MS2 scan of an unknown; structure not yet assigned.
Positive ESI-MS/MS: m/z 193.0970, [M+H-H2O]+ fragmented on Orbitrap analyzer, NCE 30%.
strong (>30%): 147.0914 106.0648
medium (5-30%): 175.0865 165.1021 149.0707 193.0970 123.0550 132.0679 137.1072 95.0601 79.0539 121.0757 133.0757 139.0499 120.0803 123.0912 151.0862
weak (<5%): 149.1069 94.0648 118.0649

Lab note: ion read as [M+H-H2O]+, so M = 193.0970 + 17.0033 = 210.1003 Da.
Candidates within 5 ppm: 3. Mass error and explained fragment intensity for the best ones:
C10H14N2O3 -0.7 ppm, 100%
C5H15ClN6O +3.3 ppm, 7%
With C10H14N2O3, the peak at m/z 147.0914 becomes C9H11N2+; with C5H15ClN6O it stays unassigned.
Consensus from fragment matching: C10H14N2O3 (-0.7 ppm error, RDBE 5).
Observed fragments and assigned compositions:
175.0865 C10H11N2O+, loss of water (H2O)
165.1021 C9H13N2O+, loss of carbon monoxide (CO)
149.0707 C8H9N2O+, loss of C2H4O
147.0914 C9H11N2+, loss of formic acid (or H2O + CO) (CH2O2)
132.0679 C8H8N2+, loss of C2H5O2
123.0550 C6H7N2O+, loss of C4H6O
106.0648 C7H8N+, loss of C3H5NO2
Cleaved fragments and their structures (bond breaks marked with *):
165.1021 *c1cn(C)nc1C1CCOCC1
149.0707 *c1cn(*)nc1C1CCOCC1
Match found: C10H14N2O3 / Cn1cc(C(=O)O)c(C2CCOCC2)n1
